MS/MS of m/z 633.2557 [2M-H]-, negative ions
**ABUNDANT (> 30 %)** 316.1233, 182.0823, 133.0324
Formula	C14H23NO5S
Fragments	316.1233 C14H22NO5S-; 182.0823 C9H12NO3-; 133.0324 C5H9O2S-
Rdbe	4
Smiles	CC1(C(=O)O)CCN(C(=O)CCS(=O)(=O)C2CCCC2)C1
Instrument	Bruker timsTOF Pro 2
Collision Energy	40 eV
Ccs	239.0
